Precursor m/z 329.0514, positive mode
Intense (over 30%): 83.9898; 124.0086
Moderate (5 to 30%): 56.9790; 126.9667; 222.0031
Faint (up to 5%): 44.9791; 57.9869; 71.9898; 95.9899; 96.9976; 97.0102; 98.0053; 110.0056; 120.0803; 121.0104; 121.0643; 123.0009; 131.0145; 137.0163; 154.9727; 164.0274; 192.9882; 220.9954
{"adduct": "[M+H]+", "neutral_mass": "328.0453", "formula": "C15H12N4OS2", "smiles": "n12nc(-c3cccs3)sc1nnc2COc1ccc(C)cc1", "instrument": "Orbitrap ID-X", "collision_energy": "NCE 60%"}
